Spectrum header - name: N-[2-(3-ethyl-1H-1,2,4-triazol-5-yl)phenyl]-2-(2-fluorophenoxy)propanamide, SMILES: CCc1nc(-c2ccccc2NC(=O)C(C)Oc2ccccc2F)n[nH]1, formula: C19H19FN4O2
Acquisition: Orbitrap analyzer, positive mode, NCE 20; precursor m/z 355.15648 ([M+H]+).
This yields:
w, ≤ 5 %:
244.13145
m, 5–30 %:
139.05533 [C8H8FO+], 188.10548 [C10H12N4+], 225.11356 [C13H13N4+], 243.12381 [C13H15N4O+]
s, > 30 %:
189.11348 [C10H13N4+], 215.12927 [C12H15N4+], 355.15616 [C19H20FN4O2+]
